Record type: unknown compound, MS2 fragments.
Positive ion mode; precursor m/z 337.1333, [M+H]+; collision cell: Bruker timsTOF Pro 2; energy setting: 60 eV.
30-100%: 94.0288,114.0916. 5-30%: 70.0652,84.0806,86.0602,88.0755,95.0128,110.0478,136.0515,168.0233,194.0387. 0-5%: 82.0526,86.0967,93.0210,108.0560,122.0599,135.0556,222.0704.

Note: [M+H]+ assumed; M = 337.1333 - 1.0073 = 336.1260 Da.
Of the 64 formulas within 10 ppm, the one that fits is C15H20N4O3S (+1.2 ppm, RDBE 8).
MS2 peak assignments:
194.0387 C8H8N3OS+, loss of C7H13NO2
168.0233 C6H6N3OS+, loss of C9H15NO2
136.0515 C6H6N3O+, loss of C9H15NO2S
114.0916 C6H12NO+, loss of C9H9N3O2S
95.0128 C5H3O2+, loss of C10H18N4OS
94.0288 C5H4NO+, loss of C10H17N3O2S
88.0755 C4H10NO+, loss of C11H11N3O2S
86.0602 C4H8NO+, loss of C11H13N3O2S
70.0652 C4H8N+, loss of C11H13N3O3S
Q: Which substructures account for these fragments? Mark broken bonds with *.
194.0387 *Sc1nnc(-c2ccco2)n1CC
168.0233 *Sc1nnc(-c2ccco2)n1*
136.0515 *c1nnc(-c2ccco2)n1*
88.0755 *N1CCOCC1
Assigned: 2-{[4-ethyl-5-(furan-2-yl)-4H-1,2,4-triazol-3-yl]sulfanyl}-1-(morpholin-4-yl)propan-1-one / C15H20N4O3S / CCn1c(SC(C)C(=O)N2CCOCC2)nnc1-c1ccco1
